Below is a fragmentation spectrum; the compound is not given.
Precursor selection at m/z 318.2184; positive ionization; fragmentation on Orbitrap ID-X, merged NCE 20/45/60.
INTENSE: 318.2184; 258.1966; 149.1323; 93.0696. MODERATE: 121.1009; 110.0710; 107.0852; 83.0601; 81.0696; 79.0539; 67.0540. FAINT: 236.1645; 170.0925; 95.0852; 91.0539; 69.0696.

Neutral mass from [M+H]+: 318.2184 - 1.0073 = 317.2111 Da.
Entry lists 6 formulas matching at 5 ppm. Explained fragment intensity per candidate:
C11H27N9S +0.3 ppm, 71%
C15H28FN3O3 -1.1 ppm, 98%
C18H27N3O2 +2.5 ppm, 100%
C16H32NO3P -2.7 ppm, 91%
C8H25F2N9O2 +3.8 ppm, 60%
Candidate C18H27N3O2 preferred (+2.5 ppm, RDBE 7); candidates such as C15H28FN3O3 achieve the same coverage only with more heteroatom kinds.
Taking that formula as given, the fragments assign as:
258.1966 C16H24N3+, loss of C2H4O2
149.1323 C11H17+, loss of C7H11N3O2
121.1009 C9H13+, loss of C9H15N3O2
110.0710 C5H8N3+, loss of C13H20O2
107.0852 C8H11+, loss of C10H17N3O2
93.0696 C7H9+, loss of C11H19N3O2
83.0601 C4H7N2+, loss of C14H21NO2
81.0696 C6H9+, loss of C12H19N3O2
79.0539 C6H7+, loss of C12H21N3O2
Here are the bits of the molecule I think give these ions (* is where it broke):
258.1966 *C(CC1C=NC=N1)NCC12CC3CC(CC(C3)C1)C2
149.1323 *CC12CC3CC(CC(C3)C1)C2
110.0710 *NC(*)CC1C=NC=N1
83.0601 *CC1C=NC=N1
What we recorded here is M2 ion channel blocker, with formula C18H27N3O2 and SMILES COC(=O)C(CC1C=NC=N1)NCC12CC3CC(CC(C3)C1)C2.
